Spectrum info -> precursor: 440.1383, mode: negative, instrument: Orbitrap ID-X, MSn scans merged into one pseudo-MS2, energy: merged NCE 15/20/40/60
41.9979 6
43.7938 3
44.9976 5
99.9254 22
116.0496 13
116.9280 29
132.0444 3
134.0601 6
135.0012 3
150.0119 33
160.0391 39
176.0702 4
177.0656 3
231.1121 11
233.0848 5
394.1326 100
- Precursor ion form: [M+HCOO]-
- What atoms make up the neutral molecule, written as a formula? C20H21N5O2S
- Which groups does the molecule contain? amide, benzene ring, pyridine, piperidine, thiazole
- Which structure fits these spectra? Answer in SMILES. O=C(CNC(=O)c1ccccc1)NC1CCN(c2nc3cccnc3s2)CC1
